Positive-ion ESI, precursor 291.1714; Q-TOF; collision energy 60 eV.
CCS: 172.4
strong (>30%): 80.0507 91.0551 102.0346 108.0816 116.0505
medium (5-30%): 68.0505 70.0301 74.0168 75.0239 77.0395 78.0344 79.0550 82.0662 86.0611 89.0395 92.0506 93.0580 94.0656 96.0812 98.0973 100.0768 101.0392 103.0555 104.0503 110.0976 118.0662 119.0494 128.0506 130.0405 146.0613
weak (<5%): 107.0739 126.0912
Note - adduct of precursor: [M+H]+
Empirical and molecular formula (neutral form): C16H22N2O3
Structural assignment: COCC1CC(OC)CN1CCOc1cccc(C#N)c1
Proposed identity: 3-{2-[(2S,4R)-4-methoxy-2-(methoxymethyl)pyrrolidin-1-yl]ethoxy}benzonitrile
